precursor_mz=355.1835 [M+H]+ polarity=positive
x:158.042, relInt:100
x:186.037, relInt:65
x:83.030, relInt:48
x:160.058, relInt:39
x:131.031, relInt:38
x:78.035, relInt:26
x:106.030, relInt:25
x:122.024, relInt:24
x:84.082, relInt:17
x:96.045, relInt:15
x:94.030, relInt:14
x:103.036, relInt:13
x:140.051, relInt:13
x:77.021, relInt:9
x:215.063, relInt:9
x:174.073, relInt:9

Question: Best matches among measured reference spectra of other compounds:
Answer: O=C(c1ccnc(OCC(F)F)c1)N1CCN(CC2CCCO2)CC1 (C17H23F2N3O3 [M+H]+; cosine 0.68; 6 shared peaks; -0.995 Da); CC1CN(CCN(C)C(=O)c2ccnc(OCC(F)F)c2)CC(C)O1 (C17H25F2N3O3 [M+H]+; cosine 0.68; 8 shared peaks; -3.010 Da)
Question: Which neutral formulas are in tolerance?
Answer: C18H24F2N2O3 (+2.0 ppm), C11H21F3N8O2 (+6.4 ppm), C15H28F2N2O3S (-7.5 ppm), C13H22F4N6O (-8.2 ppm); 49 CHNOPSFCl formulas within 10 ppm
Question: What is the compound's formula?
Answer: C18H24F2N2O3
Question: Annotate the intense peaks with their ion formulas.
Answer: 186.037 C8H6F2NO2+; 158.042 C7H6F2NO+; 83.030 C2H5F2O+
Question: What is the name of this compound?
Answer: 4-[4-(cyclopentyloxy)piperidine-1-carbonyl]-2-(2,2-difluoroethoxy)pyridine
Question: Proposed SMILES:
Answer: C1CCCC1OC1CCN(C(=O)c2ccnc(OCC(F)F)c2)CC1
Question: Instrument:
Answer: Bruker timsTOF Pro 2
Question: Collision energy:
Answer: 60 eV
Question: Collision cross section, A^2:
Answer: 192.7
